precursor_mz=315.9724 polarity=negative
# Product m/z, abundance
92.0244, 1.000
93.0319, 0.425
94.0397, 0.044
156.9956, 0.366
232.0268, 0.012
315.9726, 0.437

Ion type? [M-H]-
Empirical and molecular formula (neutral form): C11H9Cl2N3O2S
Which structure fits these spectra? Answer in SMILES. O=S(=O)(Cc1c(Cl)cccc1Cl)Nc1ncccn1
Instrument: Bruker timsTOF Pro 2
CE: 20/40/60 eV combined
Collision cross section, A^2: 228.0
